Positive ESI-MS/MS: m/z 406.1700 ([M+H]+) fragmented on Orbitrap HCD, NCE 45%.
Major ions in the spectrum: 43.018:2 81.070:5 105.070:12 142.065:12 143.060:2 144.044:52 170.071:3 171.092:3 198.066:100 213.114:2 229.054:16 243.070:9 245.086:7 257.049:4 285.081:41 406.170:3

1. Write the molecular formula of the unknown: C22H23N5OS
2. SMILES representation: CCn1c(SCC(=O)NCCc2ccccc2)nnc1-c1c[nH]c2ccccc12
